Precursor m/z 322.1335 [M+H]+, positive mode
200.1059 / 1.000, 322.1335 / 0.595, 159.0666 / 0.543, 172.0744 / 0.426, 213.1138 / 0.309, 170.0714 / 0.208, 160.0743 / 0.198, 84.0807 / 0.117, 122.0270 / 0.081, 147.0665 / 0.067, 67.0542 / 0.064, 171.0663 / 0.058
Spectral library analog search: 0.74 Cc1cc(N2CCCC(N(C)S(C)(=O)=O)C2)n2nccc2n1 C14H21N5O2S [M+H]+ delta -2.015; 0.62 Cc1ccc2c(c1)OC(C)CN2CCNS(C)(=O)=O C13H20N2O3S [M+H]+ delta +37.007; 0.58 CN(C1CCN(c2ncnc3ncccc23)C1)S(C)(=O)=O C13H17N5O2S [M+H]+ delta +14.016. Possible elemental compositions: C14H19N5O2S (+0.9 ppm), C9H20ClN9S (+3.5 ppm), C11H17F2N5O4 (+4.2 ppm); 23 CHNOPSFCl formulas within 5 ppm. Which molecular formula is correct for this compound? C14H19N5O2S. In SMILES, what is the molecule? CN(C1CCCN(c2ncnc3cnccc23)C1)S(C)(=O)=O. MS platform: Orbitrap ID-X. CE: 45% (normalized).
